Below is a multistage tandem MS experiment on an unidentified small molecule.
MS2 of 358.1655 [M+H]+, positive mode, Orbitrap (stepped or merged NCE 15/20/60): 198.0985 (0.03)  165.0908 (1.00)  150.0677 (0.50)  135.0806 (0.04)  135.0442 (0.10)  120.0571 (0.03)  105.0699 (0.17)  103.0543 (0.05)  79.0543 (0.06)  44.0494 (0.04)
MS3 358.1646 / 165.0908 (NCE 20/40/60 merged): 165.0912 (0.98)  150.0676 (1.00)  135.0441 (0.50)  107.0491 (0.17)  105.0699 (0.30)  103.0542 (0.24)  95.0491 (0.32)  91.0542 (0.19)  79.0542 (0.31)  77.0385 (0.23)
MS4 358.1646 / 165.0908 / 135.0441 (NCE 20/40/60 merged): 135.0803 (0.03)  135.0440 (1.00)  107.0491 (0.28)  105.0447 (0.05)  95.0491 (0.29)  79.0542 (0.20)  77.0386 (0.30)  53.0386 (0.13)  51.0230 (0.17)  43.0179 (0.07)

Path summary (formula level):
C20H24NO5+, minus C10H11NO3 gives C10H13O2+, minus C2H6 gives C8H7O2+
Candidate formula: C20H23NO5. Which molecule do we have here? 4-(2-{[1-(2,5-dimethoxyphenyl)ethyl]carbamoyl}ethyl)benzoic acid. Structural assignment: COc1ccc(OC)c(C(C)NC(=O)CCc2ccc(C(=O)O)cc2)c1.
